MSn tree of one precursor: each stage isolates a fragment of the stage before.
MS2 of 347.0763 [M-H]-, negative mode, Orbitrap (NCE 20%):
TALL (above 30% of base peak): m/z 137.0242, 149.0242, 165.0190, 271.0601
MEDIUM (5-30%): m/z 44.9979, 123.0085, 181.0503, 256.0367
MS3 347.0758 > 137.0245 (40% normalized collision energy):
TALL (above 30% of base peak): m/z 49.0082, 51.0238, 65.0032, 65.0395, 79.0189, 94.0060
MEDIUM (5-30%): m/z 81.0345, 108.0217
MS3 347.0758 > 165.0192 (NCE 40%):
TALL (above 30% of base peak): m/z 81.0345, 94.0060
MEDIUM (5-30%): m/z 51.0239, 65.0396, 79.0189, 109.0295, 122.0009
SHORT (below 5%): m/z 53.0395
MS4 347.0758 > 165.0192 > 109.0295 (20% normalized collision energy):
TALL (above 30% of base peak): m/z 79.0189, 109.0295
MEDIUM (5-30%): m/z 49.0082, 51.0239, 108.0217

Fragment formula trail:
C17H15O8- -(C10H10O5)-> C7H5O3-
C17H15O8- -(C9H10O4)-> C8H5O4- -(C2O2)-> C6H5O2-
Formula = C17H16O8
Smiles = COC(=O)c1c(O)cc(C)cc1Oc1c(OC)cc(O)cc1C(=O)O
